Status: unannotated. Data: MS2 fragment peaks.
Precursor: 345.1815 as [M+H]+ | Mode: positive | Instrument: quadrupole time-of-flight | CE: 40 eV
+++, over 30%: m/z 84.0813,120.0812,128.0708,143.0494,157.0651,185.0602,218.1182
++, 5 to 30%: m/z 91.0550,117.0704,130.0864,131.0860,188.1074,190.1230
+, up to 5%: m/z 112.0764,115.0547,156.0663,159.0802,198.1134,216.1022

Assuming [M+H]+, subtracting the adduct gives 345.1815 - 1.0073 = 344.1742 Da for the neutral.
With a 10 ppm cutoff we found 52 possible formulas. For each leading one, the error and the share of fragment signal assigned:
C12H24N8O2S -0.2 ppm, 65%
C19H24N2O4 +1.8 ppm, 100%
C9H22F2N8O4 +3.0 ppm, 74%
C17H21FN6O -5.4 ppm, 73%
C12H21FN8O3 +6.3 ppm, 65%
C19H24N2O4 was retained as the molecular formula: +1.8 ppm, RDBE 9, best fragment agreement.
What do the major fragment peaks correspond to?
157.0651 C11H9O+, loss of C8H16N2O3
143.0494 C10H7O+, loss of C9H18N2O3
128.0708 C6H10NO2+, loss of C13H15NO2
120.0812 C8H10N+, loss of C11H15NO4
84.0813 C5H10N+, loss of C14H15NO4; tetrahydropyridinium (piperidine type)
Formula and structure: C19H24N2O4; CN1C(=O)CCC(C(=O)N2CCCC(C(=O)O)C2)C1c1ccccc1
